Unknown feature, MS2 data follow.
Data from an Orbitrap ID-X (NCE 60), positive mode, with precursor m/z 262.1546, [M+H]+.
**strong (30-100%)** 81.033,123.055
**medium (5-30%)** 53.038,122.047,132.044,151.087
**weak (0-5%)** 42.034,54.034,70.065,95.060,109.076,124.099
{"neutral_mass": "261.1477", "precursor_ion": "C14H20N3O2+", "formula": "C14H19N3O2", "rdbe": "7", "smiles": "CCn1nc(C)c(C(=O)N(C)Cc2ccoc2)c1C"}
